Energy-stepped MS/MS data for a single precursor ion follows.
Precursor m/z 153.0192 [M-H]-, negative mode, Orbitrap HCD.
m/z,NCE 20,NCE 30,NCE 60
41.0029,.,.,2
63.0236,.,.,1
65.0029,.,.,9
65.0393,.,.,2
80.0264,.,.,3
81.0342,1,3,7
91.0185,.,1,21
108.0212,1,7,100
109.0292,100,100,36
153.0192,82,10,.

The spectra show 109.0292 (C6H5O2-) as the strongest signal at low energy, with 108.0212 (C6H4O2-) taking its place at high energy.
fragments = 109.0292 C6H5O2-, 108.0212 C6H4O2-, 91.0185 C6H3O-
formula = C7H6O4
smiles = O=C(O)c1cccc(O)c1O
name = 2,3-Dihydroxybenzoic acid
